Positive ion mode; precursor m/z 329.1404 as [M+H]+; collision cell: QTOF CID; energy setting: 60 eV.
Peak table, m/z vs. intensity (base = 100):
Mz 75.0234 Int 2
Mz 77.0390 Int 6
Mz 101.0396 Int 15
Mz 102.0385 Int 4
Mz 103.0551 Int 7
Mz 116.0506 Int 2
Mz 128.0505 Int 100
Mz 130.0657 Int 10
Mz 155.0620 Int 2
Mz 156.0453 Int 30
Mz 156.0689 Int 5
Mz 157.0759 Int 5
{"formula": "C20H16N4O", "groups": "amide; benzene ring; pyridine; imidazole", "smiles": "c1cc(C(=O)NCc2ccccc2-n2ccnc2)c2ncccc2c1"}
